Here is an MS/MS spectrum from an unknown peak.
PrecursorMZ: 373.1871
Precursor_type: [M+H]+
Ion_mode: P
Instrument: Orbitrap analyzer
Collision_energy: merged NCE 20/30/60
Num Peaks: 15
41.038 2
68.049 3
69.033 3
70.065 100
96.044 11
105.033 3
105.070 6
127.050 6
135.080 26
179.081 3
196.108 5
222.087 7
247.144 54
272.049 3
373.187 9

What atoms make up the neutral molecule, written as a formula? C19H24N4O4
SMILES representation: COc1ccc(CCNC(=O)N2CCC(Oc3nccnc3OC)C2)cc1
